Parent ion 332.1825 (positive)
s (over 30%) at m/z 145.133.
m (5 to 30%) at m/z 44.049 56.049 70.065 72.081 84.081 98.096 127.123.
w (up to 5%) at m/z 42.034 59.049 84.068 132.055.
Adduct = [M+H]+
Neutral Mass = 331.1757
Formula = C15H21N7O2
Fragments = 145.133 C7H17N2O+, 127.123 C7H15N2+, 98.096 C6H12N+, 84.081 C5H10N+, 72.081 C4H10N+, 70.065 C4H8N+, 56.049 C3H6N+, 44.049 C2H6N+
Groups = alcohol, tertiary amine, urea, benzene ring, piperazine
Smiles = C1CN(CC(C)O)CCN1C(=O)Nc1ccc(-n2cnnn2)cc1
Instrument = Orbitrap ID-X, MSn scans merged into one pseudo-MS2
Collision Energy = merged NCE 15/20/40/60
